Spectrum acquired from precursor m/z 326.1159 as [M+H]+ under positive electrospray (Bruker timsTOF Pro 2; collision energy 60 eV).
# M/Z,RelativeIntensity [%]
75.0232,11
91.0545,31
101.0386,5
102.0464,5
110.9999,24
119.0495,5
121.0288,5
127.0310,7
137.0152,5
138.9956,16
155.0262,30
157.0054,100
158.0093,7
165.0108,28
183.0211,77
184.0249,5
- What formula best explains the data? C16H20ClNO4
- What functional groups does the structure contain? amide; benzene ring; morpholine; aryl chloride
- Which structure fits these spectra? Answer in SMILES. CC1CN(C(=O)Cc2cc(Cl)c3c(c2)OCCO3)C(C)CO1
- What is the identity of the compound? 2-(8-chloro-2,3-dihydro-1,4-benzodioxin-6-yl)-1-(2,5-dimethylmorpholin-4-yl)ethan-1-one
